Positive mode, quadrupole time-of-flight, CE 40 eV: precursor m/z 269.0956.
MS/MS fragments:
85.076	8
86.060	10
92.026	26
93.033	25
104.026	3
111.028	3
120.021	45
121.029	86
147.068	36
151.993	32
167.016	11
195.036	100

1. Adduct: [M+H]+
2. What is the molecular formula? C12H16N2O3S
3. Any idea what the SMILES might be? CC(=O)NCCNC(=O)c1ccc(S(C)=O)cc1
